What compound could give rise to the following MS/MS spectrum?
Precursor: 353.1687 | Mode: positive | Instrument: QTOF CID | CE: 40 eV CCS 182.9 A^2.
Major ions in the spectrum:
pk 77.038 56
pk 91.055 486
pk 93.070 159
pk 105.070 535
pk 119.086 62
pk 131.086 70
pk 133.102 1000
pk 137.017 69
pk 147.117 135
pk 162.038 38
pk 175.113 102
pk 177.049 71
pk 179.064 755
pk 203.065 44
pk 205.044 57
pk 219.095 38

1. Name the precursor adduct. [M+H-H2O]+
2. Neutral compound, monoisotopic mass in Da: 370.1715
3. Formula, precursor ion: C21H25N2OS+
4. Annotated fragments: 179.064 C9H11N2S+, 133.102 C10H13+, 105.070 C8H9+, 93.070 C7H9+, 91.055 C7H7+
5. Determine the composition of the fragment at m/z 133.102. C10H13+
6. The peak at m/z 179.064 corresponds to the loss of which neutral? C12H14O
7. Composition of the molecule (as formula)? C21H26N2O2S
8. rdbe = 10
9. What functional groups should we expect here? amide; alcohol; nitrile; thiophene
10. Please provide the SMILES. N#Cc1c(NC(=O)CC23CC4CC(CC(O)(C4)C2)C3)sc2c1CCCC2
11. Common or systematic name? N-(3-cyano-4,5,6,7-tetrahydro-1-benzothiophen-2-yl)-2-(3-hydroxyadamantan-1-yl)acetamide
